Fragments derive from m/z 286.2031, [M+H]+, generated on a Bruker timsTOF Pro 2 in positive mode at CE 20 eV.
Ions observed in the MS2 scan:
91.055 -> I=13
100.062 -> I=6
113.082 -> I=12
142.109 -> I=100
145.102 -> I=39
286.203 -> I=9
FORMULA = C16H23N5
PRECURSOR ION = C16H24N5+
NAME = [cyclobutyl(phenyl)methyl][(1-propyl-1H-1,2,3,4-tetrazol-5-yl)methyl]amine
SMILES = CCCn1nnnc1CNC(c1ccccc1)C1CCC1
